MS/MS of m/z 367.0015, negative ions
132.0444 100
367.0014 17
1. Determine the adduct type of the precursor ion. [M-H]-
2. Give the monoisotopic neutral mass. 368.0084
3. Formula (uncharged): C14H11BrF2N4O
4. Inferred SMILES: FC(F)Oc1ccc(CNc2cnc3[nH]ncc3c2)cc1Br
5. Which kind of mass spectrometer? Bruker timsTOF Pro 2
6. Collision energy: stepped 20/40/60 eV
7. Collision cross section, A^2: 178.2
